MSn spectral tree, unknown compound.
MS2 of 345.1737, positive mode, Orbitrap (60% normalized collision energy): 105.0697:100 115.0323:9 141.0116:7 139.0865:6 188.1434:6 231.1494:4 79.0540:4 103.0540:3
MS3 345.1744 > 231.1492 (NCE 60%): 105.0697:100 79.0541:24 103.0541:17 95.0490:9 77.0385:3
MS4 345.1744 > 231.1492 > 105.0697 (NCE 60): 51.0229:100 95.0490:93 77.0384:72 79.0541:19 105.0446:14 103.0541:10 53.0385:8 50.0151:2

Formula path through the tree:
C18H25N4OS+ -(C4H6N2S)-> C14H19N2O+ -(C6H10N2O)-> C8H9+
Which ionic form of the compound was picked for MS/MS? [M+H]+. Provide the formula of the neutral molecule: C18H24N4OS. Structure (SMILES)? C1(NC(=O)Nc2ncc(C)s2)CCN(CCc2ccccc2)CC1.
